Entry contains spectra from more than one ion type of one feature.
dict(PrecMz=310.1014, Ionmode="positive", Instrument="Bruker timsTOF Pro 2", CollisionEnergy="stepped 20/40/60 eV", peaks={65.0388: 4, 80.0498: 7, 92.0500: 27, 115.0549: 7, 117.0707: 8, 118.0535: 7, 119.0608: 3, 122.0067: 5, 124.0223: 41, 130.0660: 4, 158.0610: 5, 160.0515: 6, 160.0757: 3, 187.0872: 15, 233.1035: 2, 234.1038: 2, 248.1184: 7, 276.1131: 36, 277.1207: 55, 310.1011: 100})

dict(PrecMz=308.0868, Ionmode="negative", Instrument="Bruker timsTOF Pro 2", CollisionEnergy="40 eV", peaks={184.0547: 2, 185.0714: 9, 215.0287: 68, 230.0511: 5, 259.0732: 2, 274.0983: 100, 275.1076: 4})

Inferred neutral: 309.0941 from 310.1014 as [M+H]+; 309.0941 from 308.0868 as [M-H]-
From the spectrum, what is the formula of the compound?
C17H15N3OS
Dominant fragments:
from the [M-H]- precursor, 230.0511 C12H10N2OS-; 215.0287 C11H7N2OS-; 185.0714 C11H9N2O-
Give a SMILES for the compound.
Cc1c(-c2ccccc2)[nH]c(SCc2ccccn2)nc1=O
